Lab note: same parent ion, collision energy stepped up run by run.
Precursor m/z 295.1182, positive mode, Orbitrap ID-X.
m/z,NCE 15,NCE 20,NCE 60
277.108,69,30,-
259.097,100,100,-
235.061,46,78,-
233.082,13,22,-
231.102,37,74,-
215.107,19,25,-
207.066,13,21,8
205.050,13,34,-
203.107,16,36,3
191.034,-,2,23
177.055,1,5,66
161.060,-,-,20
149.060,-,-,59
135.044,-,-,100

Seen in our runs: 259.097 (C15H15O4+) tops the low-energy scan, 135.044 (C8H7O2+) tops the high-energy scan.
Question: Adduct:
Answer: [M+H]+
Question: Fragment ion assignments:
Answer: 277.108 C15H17O5+, 259.097 C15H15O4+, 235.061 C12H11O5+, 233.082 C13H13O4+, 231.102 C14H15O3+, 215.107 C14H15O2+, 207.066 C11H11O4+, 205.050 C11H9O4+
Question: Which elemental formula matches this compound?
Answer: C15H18O6
Question: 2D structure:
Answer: COc1cc(O)c2c(=O)oc(CC(O)CC(C)O)cc2c1
Question: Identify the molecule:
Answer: 3-(2,4-dihydroxypentyl)-8-hydroxy-6-methoxyisochromen-1-one
